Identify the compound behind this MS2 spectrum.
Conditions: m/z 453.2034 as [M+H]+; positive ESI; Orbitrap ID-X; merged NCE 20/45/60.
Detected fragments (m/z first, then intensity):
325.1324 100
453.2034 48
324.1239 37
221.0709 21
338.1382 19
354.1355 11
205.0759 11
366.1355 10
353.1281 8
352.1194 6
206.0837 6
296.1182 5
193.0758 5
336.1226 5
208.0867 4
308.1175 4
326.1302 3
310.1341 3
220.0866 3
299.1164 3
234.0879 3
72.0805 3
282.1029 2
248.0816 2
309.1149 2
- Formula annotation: C26H24N6O2
- Moieties: amide; aniline nitrogen; benzene ring; pyrazole; pyrimidine
- Tentative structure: CC(C)NC(=O)COc1cccc(-c2nc(Nc3ccc4[nH]ncc4c3)c3ccccc3n2)c1
